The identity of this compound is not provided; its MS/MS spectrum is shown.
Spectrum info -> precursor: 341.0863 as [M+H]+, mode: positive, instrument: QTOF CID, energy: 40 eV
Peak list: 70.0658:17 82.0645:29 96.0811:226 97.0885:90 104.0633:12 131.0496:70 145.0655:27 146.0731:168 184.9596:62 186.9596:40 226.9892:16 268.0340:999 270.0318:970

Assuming [M+H]+, subtracting the adduct gives 341.0863 - 1.0073 = 340.0790 Da for the neutral.
Elemental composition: C15H21BrN2O2, +1.1 ppm, RDBE 6.
Annotated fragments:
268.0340 C12H15BrNO+, loss of C3H7NO
184.9596 C7H6BrO+, loss of C8H16N2O
146.0731 C10H10O+, loss of C5H12BrN2O
131.0496 C9H7O+, loss of C6H15BrN2O
97.0885 C6H11N+, loss of C9H11BrNO2
96.0811 C6H10N+, loss of C9H12BrNO2
Structural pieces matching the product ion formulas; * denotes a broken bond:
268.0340 *CN1CCC(Oc2cccc(Br)c2)CC1
184.9596 *C(*)Oc1cccc(Br)c1
97.0885 *CN1CCC(*)CC1
96.0811 *CN1CCC(*)CC1
Best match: CNC(=O)CCN1CCC(Oc2cccc(Br)c2)CC1 [C15H21BrN2O2]
